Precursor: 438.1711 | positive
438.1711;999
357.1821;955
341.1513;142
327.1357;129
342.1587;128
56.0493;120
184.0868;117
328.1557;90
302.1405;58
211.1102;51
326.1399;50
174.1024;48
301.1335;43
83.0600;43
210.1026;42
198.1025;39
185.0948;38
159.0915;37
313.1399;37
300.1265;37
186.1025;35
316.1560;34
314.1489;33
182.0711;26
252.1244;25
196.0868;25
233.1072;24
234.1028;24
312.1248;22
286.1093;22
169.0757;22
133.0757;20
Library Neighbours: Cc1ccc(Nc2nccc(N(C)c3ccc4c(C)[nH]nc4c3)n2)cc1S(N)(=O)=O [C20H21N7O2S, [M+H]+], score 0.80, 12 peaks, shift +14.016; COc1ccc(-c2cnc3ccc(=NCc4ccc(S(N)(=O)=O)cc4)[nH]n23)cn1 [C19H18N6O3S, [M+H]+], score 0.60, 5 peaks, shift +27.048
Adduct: [M+H]+
Formula: C21H23N7O2S
Fragments: 357.1821 C21H21N6+; 342.1587 C20H18N6+; 341.1513 C20H17N6+; 328.1557 C20H18N5+; 326.1399 C20H16N5+; 198.1025 C12H12N3+; 184.0868 C11H10N3+; 174.1024 C10H12N3+
Smiles: Cc1ccc(Nc2nccc(N(C)c3ccc4c(C)n(C)nc4c3)n2)cc1S(N)(=O)=O
Name: Pazopanib
Instrument: Orbitrap ID-X
Collision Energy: NCE 20/45/60 merged
